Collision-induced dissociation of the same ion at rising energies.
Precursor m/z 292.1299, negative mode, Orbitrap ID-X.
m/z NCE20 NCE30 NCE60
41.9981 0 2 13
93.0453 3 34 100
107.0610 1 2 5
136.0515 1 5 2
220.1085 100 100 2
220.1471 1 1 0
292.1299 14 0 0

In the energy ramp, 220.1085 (C11H14N3O2-) starts as the base peak and 93.0453 (C5H5N2-) ends as it.
1. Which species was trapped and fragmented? [M-H]-
2. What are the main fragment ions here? 220.1085 C11H14N3O2-, 93.0453 C5H5N2-, 41.9981 CNO-
3. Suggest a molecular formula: C14H19N3O4
4. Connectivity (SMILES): Cc1cc(C(=O)N(CCC(=O)O)CC2CCCO2)ncn1
